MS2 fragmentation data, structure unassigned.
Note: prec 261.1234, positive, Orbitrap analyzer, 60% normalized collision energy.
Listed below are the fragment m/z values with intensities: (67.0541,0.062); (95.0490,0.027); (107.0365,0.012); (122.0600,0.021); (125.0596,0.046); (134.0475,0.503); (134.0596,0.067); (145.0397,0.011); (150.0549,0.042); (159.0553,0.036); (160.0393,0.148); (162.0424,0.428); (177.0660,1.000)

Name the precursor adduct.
[M+H]+
What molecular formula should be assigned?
C14H16N2O3
Structure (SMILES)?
COc1ccc2c(=O)n(CC3(O)CCC3)cnc2c1
